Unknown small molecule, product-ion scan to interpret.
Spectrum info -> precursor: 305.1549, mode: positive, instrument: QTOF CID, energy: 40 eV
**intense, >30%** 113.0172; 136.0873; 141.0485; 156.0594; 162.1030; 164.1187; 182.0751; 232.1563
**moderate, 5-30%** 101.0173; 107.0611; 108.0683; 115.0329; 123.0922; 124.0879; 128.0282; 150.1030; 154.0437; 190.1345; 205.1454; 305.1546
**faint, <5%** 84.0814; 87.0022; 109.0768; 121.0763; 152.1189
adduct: [M+H]+
neutral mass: 304.1470
precursor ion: C14H21N6S+
formula: C14H20N6S
smiles: Cc1cc(N2CCCN(c3nc(C)ns3)CC2)nc(C)n1
